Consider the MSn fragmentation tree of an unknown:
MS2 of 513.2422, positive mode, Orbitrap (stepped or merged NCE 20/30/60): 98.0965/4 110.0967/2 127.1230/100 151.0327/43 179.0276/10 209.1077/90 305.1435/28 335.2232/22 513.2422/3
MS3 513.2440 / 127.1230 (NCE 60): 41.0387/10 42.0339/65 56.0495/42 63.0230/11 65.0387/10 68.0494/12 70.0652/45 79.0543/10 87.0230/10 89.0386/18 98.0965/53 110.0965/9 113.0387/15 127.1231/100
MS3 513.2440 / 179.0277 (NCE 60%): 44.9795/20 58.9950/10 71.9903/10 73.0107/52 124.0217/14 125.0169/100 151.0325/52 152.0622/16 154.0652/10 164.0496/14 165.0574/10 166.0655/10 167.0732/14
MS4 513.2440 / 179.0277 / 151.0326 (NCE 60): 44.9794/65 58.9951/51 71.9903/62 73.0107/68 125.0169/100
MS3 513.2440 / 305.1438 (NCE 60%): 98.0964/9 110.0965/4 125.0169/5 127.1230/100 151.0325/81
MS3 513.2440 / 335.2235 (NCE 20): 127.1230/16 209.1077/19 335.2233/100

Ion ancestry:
C29H33N6OS+, minus C22H18N4OS gives C7H15N2+
C29H33N6OS+, minus C21H26N4 gives C8H7N2OS+, minus CO gives C7H7N2S+
C29H33N6OS+, minus C14H12N2 gives C15H21N4OS+
C29H33N6OS+, minus C8H6N2OS gives C21H27N4+
adduct: [M+H]+
formula: C29H32N6OS
smiles: Cc1cc(-c2ccc3c(c2)CCC3N2CC3(CCN(C(=O)Cc4cn5cc(C)sc5n4)CC3)C2)ncn1
